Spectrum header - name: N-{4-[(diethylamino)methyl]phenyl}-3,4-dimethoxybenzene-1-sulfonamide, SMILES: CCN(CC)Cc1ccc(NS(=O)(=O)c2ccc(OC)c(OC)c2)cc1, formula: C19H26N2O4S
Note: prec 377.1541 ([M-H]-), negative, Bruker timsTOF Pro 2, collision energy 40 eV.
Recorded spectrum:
- small (0-5%): 183.068,185.999 [C7H6O4S-],377.156 [C19H25N2O4S-]
- medium (5-30%): 137.060 [C8H9O2-],211.063,305.075,347.106 [C17H19N2O4S-],361.123 [C18H21N2O4S-]
- large (30-100%): 201.023 [C8H9O4S-],226.087,283.145
